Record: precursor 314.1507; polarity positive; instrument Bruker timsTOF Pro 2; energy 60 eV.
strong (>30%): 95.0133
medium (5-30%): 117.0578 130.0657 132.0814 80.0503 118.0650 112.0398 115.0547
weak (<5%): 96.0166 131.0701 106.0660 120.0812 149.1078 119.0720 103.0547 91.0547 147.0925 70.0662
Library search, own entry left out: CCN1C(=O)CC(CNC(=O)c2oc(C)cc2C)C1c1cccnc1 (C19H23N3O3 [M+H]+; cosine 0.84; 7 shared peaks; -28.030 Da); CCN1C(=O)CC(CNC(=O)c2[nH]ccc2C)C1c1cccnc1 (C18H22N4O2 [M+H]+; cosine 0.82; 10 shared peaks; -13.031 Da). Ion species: [M+H]+. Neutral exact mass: 313.1426. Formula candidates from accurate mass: C17H19N3O3 (+2.5 ppm), C15H21F2N3S (+3.2 ppm), C8H24N7O2PS (-5.0 ppm); 34 CHNOPSFCl formulas within 10 ppm. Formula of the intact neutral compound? C17H19N3O3. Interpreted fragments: 130.0657 C9H8N+, 117.0578 C8H7N+, 95.0133 C5H3O2+. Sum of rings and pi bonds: 10. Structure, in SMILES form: O=C(NCCC(=O)N1CCCC1c1cccnc1)c1ccco1.
